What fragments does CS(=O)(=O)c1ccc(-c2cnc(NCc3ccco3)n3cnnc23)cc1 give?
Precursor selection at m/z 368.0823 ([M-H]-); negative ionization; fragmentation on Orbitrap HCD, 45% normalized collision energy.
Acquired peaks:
41.0144   2%; 66.0096   4%; 142.0539   6%; 158.0486   21%; 194.0596   4%
196.0515   2%; 206.0154   5%; 209.0710   2%; 219.0232   2%; 221.0387   100%
240.0523   6%; 246.0338   6%; 259.0319   4%; 260.0367   20%; 273.0446   7%
288.0553   15%; 289.0962   28%; 292.0833   6%; 368.0808   8%
